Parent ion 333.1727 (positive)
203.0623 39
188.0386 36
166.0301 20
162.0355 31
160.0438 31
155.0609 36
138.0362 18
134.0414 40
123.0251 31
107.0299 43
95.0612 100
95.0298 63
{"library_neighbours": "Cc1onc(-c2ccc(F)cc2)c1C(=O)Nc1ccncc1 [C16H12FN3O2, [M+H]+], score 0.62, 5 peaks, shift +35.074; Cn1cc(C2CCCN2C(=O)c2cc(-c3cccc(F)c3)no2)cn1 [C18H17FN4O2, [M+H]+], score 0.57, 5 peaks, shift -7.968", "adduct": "[M+H]+", "formula": "C17H21FN4O2", "fragments": "203.0623 C11H8FN2O+; 188.0386 C10H5FN2O+; 166.0301 C8H5FNO2+; 160.0438 C9H5FN2+; 138.0362 C7H5FNO+; 123.0251 C7H4FO+; 107.0299 C7H4F+; 95.0298 C6H4F+", "smiles": "C(=O)(c1cc(C(N)=O)ccc1F)N(Cc1cnn(C)c1)CC(C)C", "name": "6-fluoro-N1-[(1-methyl-1H-pyrazol-4-yl)methyl]-N1-(2-methylpropyl)benzene-1,3-dicarboxamide", "instrument": "Bruker timsTOF Pro 2", "collision_energy": "60 eV", "ccs": "174.4"}
